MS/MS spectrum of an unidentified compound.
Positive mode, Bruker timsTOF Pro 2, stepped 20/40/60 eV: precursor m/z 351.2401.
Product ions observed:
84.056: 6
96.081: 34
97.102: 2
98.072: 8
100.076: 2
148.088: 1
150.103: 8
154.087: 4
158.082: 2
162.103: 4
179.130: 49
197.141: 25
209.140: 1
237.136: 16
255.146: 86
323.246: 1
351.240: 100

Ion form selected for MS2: [M+H]+
Give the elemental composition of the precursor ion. C18H31N4O3+
What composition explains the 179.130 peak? C9H15N4+
Precursor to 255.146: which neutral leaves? C7H12
Which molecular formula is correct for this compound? C18H30N4O3
Which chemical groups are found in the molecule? amide; alcohol; piperidine
In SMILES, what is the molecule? n1ncn(C)c1CC1(O)CCCN(C(=O)COC2CCC(C)CC2)C1
